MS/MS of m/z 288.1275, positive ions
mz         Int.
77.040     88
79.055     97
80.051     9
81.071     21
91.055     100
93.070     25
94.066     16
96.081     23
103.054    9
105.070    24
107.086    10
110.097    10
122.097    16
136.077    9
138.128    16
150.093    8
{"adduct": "[M+H]+", "formula": "C13H21NO4S", "fragments": "91.055 C7H7+; 79.055 C6H7+; 77.040 C6H5+", "groups": "amide; sulfone; piperidine", "smiles": "C1C2(CCCN(C(=O)C3(C)COC3)C2)CCS1(=O)=O", "instrument": "Bruker timsTOF Pro 2", "collision_energy": "60 eV"}
